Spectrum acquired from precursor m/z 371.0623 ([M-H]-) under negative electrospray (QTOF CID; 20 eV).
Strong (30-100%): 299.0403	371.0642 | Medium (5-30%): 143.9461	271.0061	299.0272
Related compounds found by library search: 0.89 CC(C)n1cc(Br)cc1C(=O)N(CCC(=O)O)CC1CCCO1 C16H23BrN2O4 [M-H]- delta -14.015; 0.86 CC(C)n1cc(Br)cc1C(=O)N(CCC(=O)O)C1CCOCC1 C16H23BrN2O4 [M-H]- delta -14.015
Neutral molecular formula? C15H21BrN2O4
Fragmentation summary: 299.0403 C12H16BrN2O2-, 143.9461 C4H3BrN-
Suggested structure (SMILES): n1(CC)cc(Br)cc1C(=O)N(CCC(=O)O)CC1CCCO1
